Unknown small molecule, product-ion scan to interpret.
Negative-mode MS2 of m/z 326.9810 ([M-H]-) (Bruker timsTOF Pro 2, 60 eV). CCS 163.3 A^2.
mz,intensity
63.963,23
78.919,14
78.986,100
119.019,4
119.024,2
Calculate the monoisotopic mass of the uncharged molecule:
327.9881
Formula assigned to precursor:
C12H12BrN2O2S-
Which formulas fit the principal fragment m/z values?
119.019 C4H7O2S-, 78.986 CH3O2S-, 78.919 Br-, 63.963 O2S-
Fragment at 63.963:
O2S-
What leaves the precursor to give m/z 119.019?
C8H5BrN2
Which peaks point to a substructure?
78.919 = bromide
What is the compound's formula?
C12H13BrN2O2S
Calculate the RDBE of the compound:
7
Groups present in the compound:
aniline nitrogen; nitrile; benzene ring; aryl bromide
Give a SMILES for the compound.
CS(=O)(=O)C1(CNc2ccc(Br)cc2C#N)CC1
